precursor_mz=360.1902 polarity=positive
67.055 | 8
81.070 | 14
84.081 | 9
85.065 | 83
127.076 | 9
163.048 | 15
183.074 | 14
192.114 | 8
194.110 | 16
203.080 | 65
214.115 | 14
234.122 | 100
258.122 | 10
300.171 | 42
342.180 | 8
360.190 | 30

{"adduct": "[M+H]+", "neutral_mass": "359.1821", "formula": "C17H24F3N3O2", "fragments": "234.122 C10H15F3N3+; 203.080 C9H10F3N2+; 85.065 C5H9O+", "smiles": "CN(CC1CCc2nc(C(F)(F)F)cn2C1)C(=O)CC1CCCCO1", "instrument": "Bruker timsTOF Pro 2", "collision_energy": "40 eV", "ccs": "176.5"}
